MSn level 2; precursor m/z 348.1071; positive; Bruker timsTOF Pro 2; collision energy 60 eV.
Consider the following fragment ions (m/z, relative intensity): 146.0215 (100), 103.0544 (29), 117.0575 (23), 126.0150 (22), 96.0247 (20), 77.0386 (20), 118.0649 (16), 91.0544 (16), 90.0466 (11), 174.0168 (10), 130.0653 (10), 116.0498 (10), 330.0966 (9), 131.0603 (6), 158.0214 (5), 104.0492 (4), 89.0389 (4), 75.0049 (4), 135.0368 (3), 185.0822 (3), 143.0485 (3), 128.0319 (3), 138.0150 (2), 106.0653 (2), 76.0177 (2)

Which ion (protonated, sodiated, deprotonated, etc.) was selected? [M+H]+. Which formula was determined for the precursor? C16H13F3N5O+. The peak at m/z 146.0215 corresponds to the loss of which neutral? C10H10N4O. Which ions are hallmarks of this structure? 77.0386 = phenyl. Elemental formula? C16H12F3N5O. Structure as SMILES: Cc1ccc(-c2nnc(NC(=O)c3ccc(C(F)(F)F)nc3)[nH]2)cc1. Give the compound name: N-[5-(4-methylphenyl)-4H-1,2,4-triazol-3-yl]-6-(trifluoromethyl)pyridine-3-carboxamide.
